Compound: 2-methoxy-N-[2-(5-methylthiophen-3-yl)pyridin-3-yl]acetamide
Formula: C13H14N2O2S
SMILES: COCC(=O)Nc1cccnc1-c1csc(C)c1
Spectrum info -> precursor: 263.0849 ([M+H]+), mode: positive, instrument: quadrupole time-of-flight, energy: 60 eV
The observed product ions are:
large [> 30 %]: 169.077, 187.034 [C10H7N2S+]. medium [5–30 %]: 115.055, 117.058, 130.066, 131.063, 145.077, 155.061, 156.069, 157.077, 168.069, 188.041 [C10H8N2S+], 201.049 [C11H9N2S+].
CCS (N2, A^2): 156.7
